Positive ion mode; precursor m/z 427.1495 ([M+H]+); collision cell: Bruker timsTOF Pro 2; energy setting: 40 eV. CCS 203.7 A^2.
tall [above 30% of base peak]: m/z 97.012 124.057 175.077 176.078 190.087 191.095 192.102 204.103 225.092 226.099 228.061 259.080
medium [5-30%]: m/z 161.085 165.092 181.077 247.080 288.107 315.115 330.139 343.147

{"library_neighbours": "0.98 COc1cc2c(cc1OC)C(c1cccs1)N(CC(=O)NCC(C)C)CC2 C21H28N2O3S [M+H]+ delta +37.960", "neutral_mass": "426.1413", "candidate_formulas": "C23H23FN2O3S (+2.1 ppm), C18H26N4O4S2 (+6.3 ppm), C17H22N4O9 (+8.3 ppm); 220 CHNOPSFCl formulas within 10 ppm", "formula": "C23H23FN2O3S", "fragments": "315.115 C17H16FN2O3+, 192.102 C11H14NO2+, 124.057 C7H7FN+", "smiles": "COc1cc2c(cc1OC)C(c1cccs1)N(CC(=O)Nc1ccccc1F)CC2"}
